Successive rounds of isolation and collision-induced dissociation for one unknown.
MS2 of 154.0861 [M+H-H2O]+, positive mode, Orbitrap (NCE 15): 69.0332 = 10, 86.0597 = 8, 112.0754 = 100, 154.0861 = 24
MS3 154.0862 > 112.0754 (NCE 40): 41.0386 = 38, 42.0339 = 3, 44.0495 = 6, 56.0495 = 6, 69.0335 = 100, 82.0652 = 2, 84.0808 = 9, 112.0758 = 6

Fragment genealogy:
C8H12NO2+ -(C2H2O)-> C6H10NO+
Q: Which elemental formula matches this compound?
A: C8H13NO3
Q: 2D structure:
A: CC(CC(=O)O)N1CCCC1=O
